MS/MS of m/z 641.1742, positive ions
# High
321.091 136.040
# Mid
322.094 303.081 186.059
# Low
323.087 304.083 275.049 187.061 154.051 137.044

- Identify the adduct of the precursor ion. [2M+H]+
- Formula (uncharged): C15H16N2O4S
- Parent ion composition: C30H33N4O8S2+
- Inferred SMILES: CCOC(=O)c1sc(NC(=O)c2c[nH]c(C)cc2=O)cc1C
- Instrument: Bruker timsTOF Pro 2
- Energy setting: 40 eV
- CCS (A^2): 250.1
